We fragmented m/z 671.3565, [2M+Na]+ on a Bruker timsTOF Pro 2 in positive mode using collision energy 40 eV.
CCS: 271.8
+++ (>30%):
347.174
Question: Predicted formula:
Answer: C20H24N2O2
Question: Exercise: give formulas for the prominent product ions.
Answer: 347.174 C20H24N2NaO2+
